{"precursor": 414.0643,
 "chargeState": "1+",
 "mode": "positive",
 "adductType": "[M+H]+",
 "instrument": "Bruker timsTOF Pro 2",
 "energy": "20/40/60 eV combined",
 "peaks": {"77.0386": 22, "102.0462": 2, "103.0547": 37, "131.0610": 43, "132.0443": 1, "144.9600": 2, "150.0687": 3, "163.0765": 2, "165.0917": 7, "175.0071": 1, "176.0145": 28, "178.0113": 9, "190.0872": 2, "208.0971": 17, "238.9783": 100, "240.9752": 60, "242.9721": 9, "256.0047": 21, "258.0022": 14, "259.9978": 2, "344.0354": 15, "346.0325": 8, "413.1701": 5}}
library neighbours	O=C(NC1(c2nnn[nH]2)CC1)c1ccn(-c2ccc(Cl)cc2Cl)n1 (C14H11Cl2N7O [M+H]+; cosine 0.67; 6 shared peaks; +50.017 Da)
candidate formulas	C11H15F4NO11 (-2.7 ppm), C18H13Cl2N7O (+2.8 ppm), C10H25ClN3O6PS2 (-9.8 ppm); 237 CHNOPSFCl formulas within 10 ppm
formula	C18H13Cl2N7O
smiles	O=C(NC(c1ccccc1)c1nn[nH]n1)c1ccn(-c2ccc(Cl)cc2Cl)n1
